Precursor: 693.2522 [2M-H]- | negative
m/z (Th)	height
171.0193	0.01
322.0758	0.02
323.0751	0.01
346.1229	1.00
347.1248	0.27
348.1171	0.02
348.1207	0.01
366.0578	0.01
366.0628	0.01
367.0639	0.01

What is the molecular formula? C17H21N3O3S. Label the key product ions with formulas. 346.1229 C17H20N3O3S-. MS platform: Bruker timsTOF Pro 2. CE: 40 eV. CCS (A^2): 253.7.
